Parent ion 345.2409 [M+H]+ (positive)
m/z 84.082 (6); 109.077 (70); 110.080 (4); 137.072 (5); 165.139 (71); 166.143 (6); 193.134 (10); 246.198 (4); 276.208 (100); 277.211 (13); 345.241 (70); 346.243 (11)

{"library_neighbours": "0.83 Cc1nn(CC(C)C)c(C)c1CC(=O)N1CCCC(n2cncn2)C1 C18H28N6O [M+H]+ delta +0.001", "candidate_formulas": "C17H33ClN4O (-1.9 ppm), C10H30ClFN10 (+2.5 ppm), C18H28N6O (+3.4 ppm), C17H32N2O5 (+7.3 ppm); 17 CHNOPSFCl formulas within 10 ppm", "formula": "C18H28N6O", "rdbe": "8", "smiles": "Cc1nn(CC(C)C)c(C)c1CC(=O)N1CCCC1Cn1ccnn1", "instrument": "Bruker timsTOF Pro 2", "collision_energy": "stepped 20/40/60 eV", "ccs": "178.0"}
